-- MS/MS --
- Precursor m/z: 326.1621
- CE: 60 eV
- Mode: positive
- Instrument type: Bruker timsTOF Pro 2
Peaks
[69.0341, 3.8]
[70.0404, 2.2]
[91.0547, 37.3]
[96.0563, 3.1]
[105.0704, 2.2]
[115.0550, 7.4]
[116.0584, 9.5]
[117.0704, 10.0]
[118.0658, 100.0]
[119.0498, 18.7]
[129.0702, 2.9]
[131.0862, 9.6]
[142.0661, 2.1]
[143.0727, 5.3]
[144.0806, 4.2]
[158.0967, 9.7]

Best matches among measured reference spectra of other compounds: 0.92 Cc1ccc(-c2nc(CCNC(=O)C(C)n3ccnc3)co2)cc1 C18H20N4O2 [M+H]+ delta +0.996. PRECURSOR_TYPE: [M+H]+. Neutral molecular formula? C17H19N5O2. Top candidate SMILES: Cc1ccc(-c2nc(CCNC(=O)C(C)n3cncn3)co2)cc1. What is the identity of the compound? N-{2-[2-(4-methylphenyl)-1,3-oxazol-4-yl]ethyl}-2-(1H-1,2,4-triazol-1-yl)propanamide.
